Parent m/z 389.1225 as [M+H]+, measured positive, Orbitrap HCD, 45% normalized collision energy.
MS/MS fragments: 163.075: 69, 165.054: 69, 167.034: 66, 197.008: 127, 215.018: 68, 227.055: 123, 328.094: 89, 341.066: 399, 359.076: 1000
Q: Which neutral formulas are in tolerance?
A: C11H17ClF4N8O (+0.6 ppm), C20H20O8 (-1.5 ppm), C14H16ClF3N8 (+3.5 ppm); 82 CHNOPSFCl formulas within 5 ppm
Q: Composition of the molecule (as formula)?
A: C20H20O8
Q: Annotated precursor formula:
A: C20H21O8+
Q: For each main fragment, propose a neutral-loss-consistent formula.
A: 359.076 C18H15O8+, 341.066 C18H13O7+, 328.094 C18H16O6+
Q: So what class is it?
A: Phenylpropanoids and polyketides > Flavonoids > O-methylated flavonoids
Q: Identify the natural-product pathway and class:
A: Shikimates and Phenylpropanoids / Flavonoids / Flavones
Q: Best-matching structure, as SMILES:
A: COc1ccc(-c2cc(=O)c3c(O)c(OC)c(OC)c(OC)c3o2)cc1OC
Q: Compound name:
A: Demethylnobiletin
Q: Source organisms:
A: Citrus reticulata, Citrus deliciosa, Mentha x piperita and 13 more
